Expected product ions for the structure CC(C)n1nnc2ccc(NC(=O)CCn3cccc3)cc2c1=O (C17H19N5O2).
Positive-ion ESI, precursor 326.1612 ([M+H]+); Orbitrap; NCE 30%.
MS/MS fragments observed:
80.0494 (int. 100)
256.1080 (int. 35)
122.0601 (int. 31)
159.0917 (int. 14)
177.1024 (int. 9)
214.0977 (int. 9)
135.0553 (int. 8)
284.1143 (int. 7)
197.0710 (int. 6)
238.0976 (int. 5)
280.1447 (int. 3)
107.0603 (int. 3)
228.1131 (int. 3)
326.1615 (int. 3)
213.1024 (int. 3)
185.0710 (int. 3)
